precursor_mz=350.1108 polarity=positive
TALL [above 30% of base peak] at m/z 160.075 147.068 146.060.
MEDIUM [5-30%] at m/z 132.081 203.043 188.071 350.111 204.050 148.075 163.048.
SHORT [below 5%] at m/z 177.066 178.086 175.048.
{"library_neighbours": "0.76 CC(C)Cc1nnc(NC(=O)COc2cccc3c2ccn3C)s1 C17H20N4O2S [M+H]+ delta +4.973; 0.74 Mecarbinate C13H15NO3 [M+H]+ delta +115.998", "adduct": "[M+H]+", "neutral_mass": "349.1038", "formula": "C17H14F3N3O2", "fragments": "203.043 C8H6F3N2O+, 160.075 C10H10NO+, 147.068 C9H9NO+, 146.060 C9H8NO+, 132.081 C9H10N+", "rdbe": "11", "groups": "amide; benzene ring; pyridine; indole; trifluoromethyl", "smiles": "Cn1ccc2c(OCC(=O)Nc3ccc(C(F)(F)F)nc3)cccc21", "name": "EiM08-38345", "instrument": "Orbitrap ID-X", "collision_energy": "NCE 30"}
